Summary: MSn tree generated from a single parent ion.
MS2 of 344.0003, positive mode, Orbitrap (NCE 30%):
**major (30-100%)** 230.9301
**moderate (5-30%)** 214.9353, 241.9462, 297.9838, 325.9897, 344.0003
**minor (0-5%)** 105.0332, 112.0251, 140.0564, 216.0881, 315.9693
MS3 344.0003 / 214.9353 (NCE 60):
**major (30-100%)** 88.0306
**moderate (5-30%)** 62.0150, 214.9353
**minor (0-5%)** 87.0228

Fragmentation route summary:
C10H11IN5O+, minus C3H7N5O gives C7H4I+
Adduct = [M+H]+
Formula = C10H10IN5O
Smiles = CCn1nnc(NC(=O)c2ccccc2I)n1
Name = N-(2-ethyl-2H-tetrazol-5-yl)-2-iodobenzamide
